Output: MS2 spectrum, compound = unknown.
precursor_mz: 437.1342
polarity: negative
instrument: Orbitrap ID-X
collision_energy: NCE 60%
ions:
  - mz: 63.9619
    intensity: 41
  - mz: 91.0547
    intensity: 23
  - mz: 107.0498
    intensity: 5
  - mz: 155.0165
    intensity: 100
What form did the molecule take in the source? [M-H]-. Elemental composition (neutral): C24H23FN2O3S. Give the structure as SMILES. c1(NC(=O)Cc2ccc(F)cc2)ccc2c(c1)CCCN2S(=O)(=O)c1ccc(C)cc1.
